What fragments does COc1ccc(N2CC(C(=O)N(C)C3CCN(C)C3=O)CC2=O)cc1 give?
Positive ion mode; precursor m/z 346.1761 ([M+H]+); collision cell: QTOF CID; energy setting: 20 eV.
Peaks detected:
**over 30%** 136.077 [C8H10NO+], 211.108 [C10H15N2O3+]
**5 to 30%** 129.103 [C6H13N2O+], 346.176 [C18H24N3O4+]
**up to 5%** 183.114 [C9H15N2O2+]
Ion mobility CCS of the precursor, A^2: 181.9
